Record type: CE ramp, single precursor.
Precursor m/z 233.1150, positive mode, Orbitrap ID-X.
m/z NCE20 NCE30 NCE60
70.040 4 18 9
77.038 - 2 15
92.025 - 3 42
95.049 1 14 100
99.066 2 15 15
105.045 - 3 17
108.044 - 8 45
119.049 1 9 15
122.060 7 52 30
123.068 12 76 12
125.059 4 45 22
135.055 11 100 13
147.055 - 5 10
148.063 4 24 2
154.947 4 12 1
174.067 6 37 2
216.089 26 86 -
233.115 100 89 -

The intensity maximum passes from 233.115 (C10H13N6O+) at low energy to 95.049 (C6H7O+) at high energy.
Q: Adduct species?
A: [M+H]+
Q: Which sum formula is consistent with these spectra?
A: C10H12N6O
Q: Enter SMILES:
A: COc1ccc(N=Nc2c(N)n[nH]c2N)cc1
